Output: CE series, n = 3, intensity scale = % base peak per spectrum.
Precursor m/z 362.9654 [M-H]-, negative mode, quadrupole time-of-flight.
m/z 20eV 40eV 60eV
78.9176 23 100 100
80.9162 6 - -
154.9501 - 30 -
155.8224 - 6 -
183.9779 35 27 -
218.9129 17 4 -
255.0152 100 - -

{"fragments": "218.9129 C6H4BrO2S-; 154.9501 C6H4Br-; 78.9176 Br-", "formula": "C11H13BrN2O5S", "smiles": "C(C(=O)NC)N(C)S(=O)(=O)c1ccc(C(=O)O)c(Br)c1"}
